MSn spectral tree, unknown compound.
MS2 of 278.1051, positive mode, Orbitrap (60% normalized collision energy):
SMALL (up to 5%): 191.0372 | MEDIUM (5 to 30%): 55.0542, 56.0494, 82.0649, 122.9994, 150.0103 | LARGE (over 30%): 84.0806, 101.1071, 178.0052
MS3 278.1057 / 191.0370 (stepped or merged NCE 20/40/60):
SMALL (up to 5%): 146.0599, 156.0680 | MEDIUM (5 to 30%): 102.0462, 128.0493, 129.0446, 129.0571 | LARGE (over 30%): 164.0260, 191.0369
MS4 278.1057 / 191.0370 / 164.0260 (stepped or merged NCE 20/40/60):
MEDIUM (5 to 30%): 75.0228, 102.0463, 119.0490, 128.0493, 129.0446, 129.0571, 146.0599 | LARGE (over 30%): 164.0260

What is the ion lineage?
C14H17ClN3O+, minus C4H9NO gives C10H8ClN2+, minus CHN gives C9H7ClN+
1. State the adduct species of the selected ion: [M+H]+
2. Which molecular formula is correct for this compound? C14H16ClN3O
3. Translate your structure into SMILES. O=C(NCC1CCNC1)c1cc2cc(Cl)ccc2[nH]1
4. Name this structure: 5-Chloro-N-(pyrrolidin-3-ylmethyl)-1H-indole-2-carboxamide
